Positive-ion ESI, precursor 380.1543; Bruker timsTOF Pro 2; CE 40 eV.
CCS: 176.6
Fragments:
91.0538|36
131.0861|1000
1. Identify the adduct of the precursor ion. [M+H]+
2. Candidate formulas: C20H21N5OS (+0.9 ppm), C11H25Cl2F2N7O (+1.2 ppm), C9H24ClF2N9OS (-2.9 ppm), C13H24F3NO8 (+4.3 ppm), C16H27ClFN3O2S (-6.9 ppm); 93 CHNOPSFCl formulas within 10 ppm
3. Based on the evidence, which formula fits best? C20H21N5OS
4. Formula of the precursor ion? C20H22N5OS+
5. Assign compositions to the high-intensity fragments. 131.0861 C10H11+, 91.0538 C7H7+
6. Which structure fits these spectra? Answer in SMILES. CN(Cc1nnc2n(C)c(=O)c3sccc3n12)C1CCCc2ccccc21
